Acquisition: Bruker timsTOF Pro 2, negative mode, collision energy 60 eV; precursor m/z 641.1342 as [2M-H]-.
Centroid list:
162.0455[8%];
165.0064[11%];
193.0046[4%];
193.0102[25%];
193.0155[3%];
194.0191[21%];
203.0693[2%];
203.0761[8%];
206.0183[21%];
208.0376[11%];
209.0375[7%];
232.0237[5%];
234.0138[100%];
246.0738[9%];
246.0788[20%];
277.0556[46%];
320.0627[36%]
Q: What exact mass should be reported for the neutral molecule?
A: 321.0696
Q: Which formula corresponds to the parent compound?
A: C13H12FN5O2S
Q: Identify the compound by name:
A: 1-(2-{[5-(2-fluorophenyl)-4H-1,2,4-triazol-3-yl]sulfanyl}acetyl)imidazolidin-2-one
Q: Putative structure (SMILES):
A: c1cccc(F)c1-c1nnc(SCC(=O)N2CCNC2=O)[nH]1
